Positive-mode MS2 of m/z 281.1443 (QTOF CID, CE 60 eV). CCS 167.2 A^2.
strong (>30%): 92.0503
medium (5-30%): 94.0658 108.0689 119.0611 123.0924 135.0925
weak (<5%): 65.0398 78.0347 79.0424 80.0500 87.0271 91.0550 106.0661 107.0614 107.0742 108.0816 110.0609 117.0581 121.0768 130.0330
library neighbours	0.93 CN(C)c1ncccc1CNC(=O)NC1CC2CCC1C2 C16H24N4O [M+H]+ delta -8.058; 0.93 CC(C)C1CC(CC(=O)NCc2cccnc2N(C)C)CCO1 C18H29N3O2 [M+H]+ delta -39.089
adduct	[M+H]+
formula	C13H20N4OS
smiles	CN(C)c1ncccc1CNC(=O)N1CCSCC1
